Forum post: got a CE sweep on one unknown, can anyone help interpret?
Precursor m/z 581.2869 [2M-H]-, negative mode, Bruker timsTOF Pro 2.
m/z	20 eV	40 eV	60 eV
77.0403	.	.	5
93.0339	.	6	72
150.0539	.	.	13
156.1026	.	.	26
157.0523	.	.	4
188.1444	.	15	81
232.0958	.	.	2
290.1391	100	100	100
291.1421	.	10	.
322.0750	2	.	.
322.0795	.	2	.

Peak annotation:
290.1391 C16H20NO4-; 188.1444 C13H18N-; 156.1026 C8H14NO2-; 93.0339 C6H5O-
Formula:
C16H21NO4
Best-matching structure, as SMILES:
O=C(O)CC1CCCN(C(=O)COc2ccccc2)CC1
What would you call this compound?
2-[1-(2-phenoxyacetyl)azepan-4-yl]acetic acid
